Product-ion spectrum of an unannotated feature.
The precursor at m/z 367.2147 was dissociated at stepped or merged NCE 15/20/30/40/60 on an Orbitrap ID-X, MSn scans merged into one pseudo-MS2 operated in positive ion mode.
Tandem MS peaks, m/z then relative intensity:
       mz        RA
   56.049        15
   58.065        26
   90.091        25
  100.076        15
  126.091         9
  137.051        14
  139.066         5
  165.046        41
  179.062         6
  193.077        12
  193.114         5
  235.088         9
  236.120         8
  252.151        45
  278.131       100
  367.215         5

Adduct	[M+H]+
Precursor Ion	C18H28FN4O3+
Formula	C18H27FN4O3
Rdbe	7
Smiles	c1(F)ccc(N2CCCN(C(C)=O)CC2)c(NC(=O)NC(C)(C)CO)c1
